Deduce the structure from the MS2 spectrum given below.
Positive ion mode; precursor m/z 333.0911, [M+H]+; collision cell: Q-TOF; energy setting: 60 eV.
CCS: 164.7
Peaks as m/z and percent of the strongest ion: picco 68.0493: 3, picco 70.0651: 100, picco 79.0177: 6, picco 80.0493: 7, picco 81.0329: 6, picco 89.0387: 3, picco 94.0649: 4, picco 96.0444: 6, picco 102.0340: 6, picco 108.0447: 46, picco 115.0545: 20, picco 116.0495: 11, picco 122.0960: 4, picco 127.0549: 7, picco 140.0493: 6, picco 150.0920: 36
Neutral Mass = 332.0831
Precursor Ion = C16H17N2O4S+
Fragments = 127.0549 C10H7+; 116.0495 C8H6N+; 102.0340 C7H4N+; 89.0387 C7H5+; 81.0329 C5H5O+; 79.0177 C5H3O+; 70.0651 C4H8N+; 68.0493 C4H6N+
Diagnostic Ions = 70.0651 = pyrrolinium (proline/pyrrolidine immonium)
Formula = C16H16N2O4S
Rdbe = 10
Groups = nitrile, sulfonamide, benzene ring, pyrrolidine, furan
Smiles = N#Cc1cccc(OCc2ccc(S(=O)(=O)N3CCCC3)o2)c1
Name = 3-{[5-(pyrrolidine-1-sulfonyl)furan-2-yl]methoxy}benzonitrile
